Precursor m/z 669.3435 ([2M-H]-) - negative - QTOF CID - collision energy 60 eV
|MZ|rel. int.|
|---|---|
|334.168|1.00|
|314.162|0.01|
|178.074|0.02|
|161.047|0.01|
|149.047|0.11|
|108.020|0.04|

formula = C16H22FN5O2
fragments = 334.168 C16H21FN5O2-; 149.047 C6H5N4O-
groups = amide
smiles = O=C(NCCc1nnc2c(=O)[nH]ccn12)C(F)CC1CCCCC1
